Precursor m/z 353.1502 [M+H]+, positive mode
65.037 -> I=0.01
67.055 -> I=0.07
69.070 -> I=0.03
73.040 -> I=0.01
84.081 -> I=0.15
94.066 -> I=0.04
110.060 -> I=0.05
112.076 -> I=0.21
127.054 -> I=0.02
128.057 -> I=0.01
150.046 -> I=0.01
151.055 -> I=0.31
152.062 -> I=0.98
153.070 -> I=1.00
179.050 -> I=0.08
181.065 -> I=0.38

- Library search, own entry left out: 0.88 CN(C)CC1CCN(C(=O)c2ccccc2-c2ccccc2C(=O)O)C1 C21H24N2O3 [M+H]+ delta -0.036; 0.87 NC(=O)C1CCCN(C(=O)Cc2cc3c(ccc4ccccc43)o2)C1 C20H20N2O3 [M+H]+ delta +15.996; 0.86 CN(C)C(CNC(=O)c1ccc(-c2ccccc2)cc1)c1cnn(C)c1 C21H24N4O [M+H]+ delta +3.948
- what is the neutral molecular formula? C20H20N2O4
- Which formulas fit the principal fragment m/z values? 181.065 C13H9O+, 179.050 C13H7O+, 153.070 C12H9+, 152.062 C12H8+, 151.055 C12H7+, 112.076 C6H10NO+, 84.081 C5H10N+, 67.055 C5H7+
- Proposed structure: c1(C(=O)O)ccccc1-c1ccccc1C(=O)N1CCC(C(N)=O)CC1
- Instrument: Bruker timsTOF Pro 2
- Which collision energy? 60 eV
- CCS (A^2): 178.8
